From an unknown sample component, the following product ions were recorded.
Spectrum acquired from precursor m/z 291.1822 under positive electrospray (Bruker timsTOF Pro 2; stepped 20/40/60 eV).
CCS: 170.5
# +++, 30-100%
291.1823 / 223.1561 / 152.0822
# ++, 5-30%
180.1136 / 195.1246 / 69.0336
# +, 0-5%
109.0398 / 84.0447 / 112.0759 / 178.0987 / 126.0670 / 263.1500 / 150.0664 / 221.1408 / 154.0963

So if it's [M+H]+, the molecule itself is 291.1822 - 1.0073 = 290.1749 Da.
Formula: C15H22N4O2, +2.2 ppm, RDBE 7 (one of 11 candidates at 10 ppm).
Breaking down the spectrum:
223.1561 C11H19N4O+, loss of C4H4O
195.1246 C9H15N4O+, loss of C6H8O
180.1136 C9H14N3O+, loss of C6H9NO
152.0822 C7H10N3O+, loss of C8H13NO
109.0398 C5H5N2O+, loss of C10H18N2O
84.0447 C4H6NO+, loss of C11H17N3O
69.0336 C4H5O+, loss of C11H18N4O
Final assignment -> 2-(4-cyclopropanecarbonylpiperazin-1-yl)-4-ethoxy-6-methylpyrimidine, C15H22N4O2, CCOc1cc(C)nc(N2CCN(C(=O)C3CC3)CC2)n1
